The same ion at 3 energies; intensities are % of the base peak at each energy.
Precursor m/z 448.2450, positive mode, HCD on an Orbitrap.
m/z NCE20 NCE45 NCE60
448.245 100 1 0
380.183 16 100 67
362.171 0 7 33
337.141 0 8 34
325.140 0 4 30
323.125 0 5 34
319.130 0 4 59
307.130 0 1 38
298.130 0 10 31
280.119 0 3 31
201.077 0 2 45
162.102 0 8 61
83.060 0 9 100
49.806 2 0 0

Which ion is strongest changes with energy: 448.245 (C24H30N7O2+) at the low end, 83.060 (C4H7N2+) at the high end.
Adduct: [M+H]+
Fragments: 380.183 C19H22N7O2+; 362.171 C19H20N7O+; 337.141 C17H17N6O2+; 323.125 C16H15N6O2+; 319.130 C17H15N6O+; 307.130 C16H15N6O+; 280.119 C15H14N5O+; 201.077 C10H9N4O+
Formula: C24H29N7O2
Class: Diazinanes / Piperazines
Smiles: CC(=O)c1c(C)c2cnc(Nc3ccc(N4CCNCC4)cn3)nc2n(C2CCCC2)c1=O
Name: Palbociclib
